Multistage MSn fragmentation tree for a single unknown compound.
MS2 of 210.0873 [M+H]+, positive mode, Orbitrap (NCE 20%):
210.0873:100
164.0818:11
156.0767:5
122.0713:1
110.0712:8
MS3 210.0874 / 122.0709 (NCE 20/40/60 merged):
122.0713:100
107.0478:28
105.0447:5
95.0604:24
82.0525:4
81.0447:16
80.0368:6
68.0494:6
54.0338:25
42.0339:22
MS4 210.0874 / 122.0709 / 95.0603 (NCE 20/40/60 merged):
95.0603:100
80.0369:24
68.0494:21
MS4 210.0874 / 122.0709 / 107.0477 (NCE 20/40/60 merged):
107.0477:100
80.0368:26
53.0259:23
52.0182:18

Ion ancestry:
C9H12N3O3+, minus C3H4O3 gives C6H8N3+, minus CHN gives C5H7N2+
C9H12N3O3+, minus C3H4O3 gives C6H8N3+, minus CH3 gives C5H5N3+
formula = C9H11N3O3
smiles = Cc1cc2n(n1)CCC(=O)N2CC(=O)O
